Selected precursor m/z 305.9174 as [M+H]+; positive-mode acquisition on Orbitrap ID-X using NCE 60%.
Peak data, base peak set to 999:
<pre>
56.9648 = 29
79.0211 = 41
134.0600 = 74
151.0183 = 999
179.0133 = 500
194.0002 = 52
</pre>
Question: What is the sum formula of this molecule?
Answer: C9H5ClINO
Question: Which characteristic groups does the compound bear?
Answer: phenol, benzene ring, pyridine, aryl chloride
Question: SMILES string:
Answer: c1ccc2c(Cl)cc(I)c(O)c2n1
Question: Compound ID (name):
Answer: clioquinol
